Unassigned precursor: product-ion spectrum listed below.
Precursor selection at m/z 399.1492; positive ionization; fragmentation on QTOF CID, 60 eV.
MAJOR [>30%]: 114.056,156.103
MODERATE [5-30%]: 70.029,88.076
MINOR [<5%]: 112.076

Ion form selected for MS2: [M+H]+. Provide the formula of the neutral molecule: C20H22N4O3S. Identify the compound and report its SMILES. c1ccccc1-n1c(SCCCC(=O)N2CCOCC2)nnc1-c1ccco1.
